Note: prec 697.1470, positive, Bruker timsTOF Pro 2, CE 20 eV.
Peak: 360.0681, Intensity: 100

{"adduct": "[2M+Na]+", "formula": "C16H16FNO4S"}
